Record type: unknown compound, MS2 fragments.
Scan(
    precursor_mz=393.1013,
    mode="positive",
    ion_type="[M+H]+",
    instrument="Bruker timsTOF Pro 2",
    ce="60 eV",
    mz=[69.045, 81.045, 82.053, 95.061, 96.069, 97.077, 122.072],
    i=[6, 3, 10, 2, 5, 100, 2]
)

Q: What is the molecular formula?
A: C15H16F4N4O2S
Q: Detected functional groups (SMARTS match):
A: tertiary amine; sulfonamide; benzene ring; piperazine; imidazole; trifluoromethyl; aryl fluoride
Q: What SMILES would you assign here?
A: CN1CCN(S(=O)(=O)c2ccc(F)cc2C(F)(F)F)CC1c1ncc[nH]1
Q: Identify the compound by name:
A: 4-[4-fluoro-2-(trifluoromethyl)benzenesulfonyl]-2-(1H-imidazol-2-yl)-1-methylpiperazine
